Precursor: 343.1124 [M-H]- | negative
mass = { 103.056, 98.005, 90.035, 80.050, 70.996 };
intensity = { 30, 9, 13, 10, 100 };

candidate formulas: C18H20N2O3S (+0.6 ppm), C13H15F3N6O2 (-3.4 ppm), C11H17FN8O2S (+5.1 ppm), C15H21ClF4O2 (+8.9 ppm); 79 CHNOPSFCl formulas within 10 ppm
formula: C18H20N2O3S
fragments: 103.056 C8H7-, 90.035 C6H4N-, 80.050 C5H6N-
smiles: Cc1csc(C(NC(=O)CCc2ccc(C(=O)O)cc2)C2CC2)n1
instrument: Bruker timsTOF Pro 2
collision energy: 60 eV
ccs: 189.8
